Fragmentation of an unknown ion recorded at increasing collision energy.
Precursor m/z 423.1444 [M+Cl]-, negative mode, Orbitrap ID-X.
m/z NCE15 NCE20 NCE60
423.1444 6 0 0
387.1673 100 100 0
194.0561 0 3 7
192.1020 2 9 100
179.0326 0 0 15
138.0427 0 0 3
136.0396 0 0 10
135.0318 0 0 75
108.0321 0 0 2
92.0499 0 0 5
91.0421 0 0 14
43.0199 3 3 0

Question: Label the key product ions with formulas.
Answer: 387.1673 C19H23N4O5-, 91.0421 C6H5N-
Question: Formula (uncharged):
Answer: C19H24N4O5
Question: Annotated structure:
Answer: c1(C(=O)OCCCC)ccc(NC(=O)CNC(=O)c2cn(C)nc2OC)cc1
